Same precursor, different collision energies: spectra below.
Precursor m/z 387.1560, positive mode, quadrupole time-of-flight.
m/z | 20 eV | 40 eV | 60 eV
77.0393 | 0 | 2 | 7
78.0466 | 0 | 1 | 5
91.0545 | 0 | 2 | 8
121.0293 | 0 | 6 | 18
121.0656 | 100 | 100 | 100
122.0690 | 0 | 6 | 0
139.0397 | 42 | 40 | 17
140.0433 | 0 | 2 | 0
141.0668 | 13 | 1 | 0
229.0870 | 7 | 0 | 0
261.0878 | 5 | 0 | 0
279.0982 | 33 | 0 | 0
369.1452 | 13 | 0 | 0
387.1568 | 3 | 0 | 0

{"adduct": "[M+H]+", "fragments": "369.1452 C20H21N2O5+; 279.0982 C13H15N2O5+; 141.0668 C6H9N2O2+; 139.0397 C7H7O3+; 121.0656 C8H9O+; 121.0293 C7H5O2+", "formula": "C20H22N2O6", "name": "5-[({1-[(4-methoxyphenyl)methyl]-5-oxopyrrolidin-3-yl}formamido)methyl]-2-methylfuran-3-carboxylic acid", "smiles": "COc1ccc(CN2CC(C(=O)NCc3cc(C(=O)O)c(C)o3)CC2=O)cc1"}
